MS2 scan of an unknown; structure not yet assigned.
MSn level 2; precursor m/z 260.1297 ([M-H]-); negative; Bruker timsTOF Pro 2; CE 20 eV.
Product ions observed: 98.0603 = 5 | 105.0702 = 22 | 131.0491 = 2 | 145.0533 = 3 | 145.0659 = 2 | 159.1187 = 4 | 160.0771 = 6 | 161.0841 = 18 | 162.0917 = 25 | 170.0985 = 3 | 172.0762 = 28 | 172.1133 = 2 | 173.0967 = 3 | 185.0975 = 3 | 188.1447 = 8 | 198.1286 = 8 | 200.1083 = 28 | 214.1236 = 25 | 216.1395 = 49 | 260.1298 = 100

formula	C15H19NO3
smiles	Cc1cccc(C(=O)N(CC(=O)O)CC2CC2)c1C
